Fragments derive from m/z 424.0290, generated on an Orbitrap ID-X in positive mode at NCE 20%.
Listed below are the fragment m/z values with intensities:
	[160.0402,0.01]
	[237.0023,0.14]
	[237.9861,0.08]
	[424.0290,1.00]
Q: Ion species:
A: [M+H]+
Q: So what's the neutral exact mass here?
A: 423.0219
Q: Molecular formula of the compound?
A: C20H14BrN3O3
Q: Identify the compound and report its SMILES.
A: c12ccccc1C(=O)N(CC(=O)Nc1cc(C)nc3ccc(Br)cc13)C2=O
